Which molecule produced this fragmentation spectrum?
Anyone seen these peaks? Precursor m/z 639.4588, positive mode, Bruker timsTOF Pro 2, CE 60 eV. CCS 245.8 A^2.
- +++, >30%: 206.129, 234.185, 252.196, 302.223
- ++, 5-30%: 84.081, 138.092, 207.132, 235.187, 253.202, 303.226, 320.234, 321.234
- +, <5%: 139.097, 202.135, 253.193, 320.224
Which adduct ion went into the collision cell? [2M+H]+. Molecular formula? C18H29N3O2. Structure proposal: O=C(CCn1ccnc1)N1CCCCC1CC1(O)CCCCC1.
